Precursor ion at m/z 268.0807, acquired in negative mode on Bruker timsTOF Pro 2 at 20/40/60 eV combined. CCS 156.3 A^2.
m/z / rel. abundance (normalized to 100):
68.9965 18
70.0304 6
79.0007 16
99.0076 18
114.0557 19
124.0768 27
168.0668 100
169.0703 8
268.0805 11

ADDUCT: [M-H]-
CANDIDATE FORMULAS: C10H14F3NO4 (+1.8 ppm), C13H16FNO2S (-2.2 ppm), C11H10F3N5 (-3.2 ppm), C8H14ClF2N5O (+9.2 ppm), C10H15ClF3N3 (-10.0 ppm); 21 CHNOPSFCl formulas within 10 ppm
FORMULA: C10H14F3NO4
FRAGMENTS: 168.0668 C8H10NO3-; 124.0768 C7H10NO-; 114.0557 C5H8NO2-; 99.0076 C4H3O3-; 79.0007 C2HF2O-; 70.0304 C3H4NO-; 68.9965 CF3-
SMILES: O=C(O)C1CCN(C(=O)CCOCC(F)(F)F)C1
